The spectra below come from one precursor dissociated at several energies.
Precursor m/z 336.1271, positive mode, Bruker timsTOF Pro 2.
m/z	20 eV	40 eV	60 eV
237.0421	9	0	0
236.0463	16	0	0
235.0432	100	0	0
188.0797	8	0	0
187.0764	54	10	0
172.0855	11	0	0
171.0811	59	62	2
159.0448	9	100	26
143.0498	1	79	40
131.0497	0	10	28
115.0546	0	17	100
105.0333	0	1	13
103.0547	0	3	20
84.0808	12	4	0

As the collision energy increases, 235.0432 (C12H11O3S+) gives way to 115.0546 (C9H7+) as the dominant ion.
adduct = [M+H]+
fragments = 235.0432 C12H11O3S+, 171.0811 C12H11O+, 143.0498 C10H7O+, 115.0546 C9H7+, 84.0808 C5H10N+
formula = C17H21NO4S
smiles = CCOc1ccc(S(=O)(=O)NCC2CCCO2)c2ccccc12
